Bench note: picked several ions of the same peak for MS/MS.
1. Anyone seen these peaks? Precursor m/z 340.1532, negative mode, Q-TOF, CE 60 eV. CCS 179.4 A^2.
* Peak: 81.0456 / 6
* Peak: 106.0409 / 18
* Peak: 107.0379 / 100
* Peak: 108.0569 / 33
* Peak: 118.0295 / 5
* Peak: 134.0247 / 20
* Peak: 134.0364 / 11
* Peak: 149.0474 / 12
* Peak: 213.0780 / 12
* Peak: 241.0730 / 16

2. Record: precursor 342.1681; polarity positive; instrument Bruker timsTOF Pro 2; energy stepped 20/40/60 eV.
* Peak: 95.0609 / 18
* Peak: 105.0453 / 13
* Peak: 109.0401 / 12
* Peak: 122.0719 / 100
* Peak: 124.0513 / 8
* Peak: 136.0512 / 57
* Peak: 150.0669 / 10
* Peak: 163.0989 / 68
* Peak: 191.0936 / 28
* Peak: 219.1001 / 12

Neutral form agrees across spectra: 341.1605 from 340.1532 as [M-H]-; 341.1608 from 342.1681 as [M+H]+.
{"formula": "C16H19N7O2", "fragments": "from the [M+H]+ precursor, 219.1001 C9H11N6O+, 136.0512 C6H6N3O+, 122.0719 C6H8N3+, 109.0401 C5H5N2O+, 95.0609 C5H7N2+", "smiles": "Cc1n[nH]c(NCc2cnnn2C)c1C(=O)Nc1ccccc1OC"}
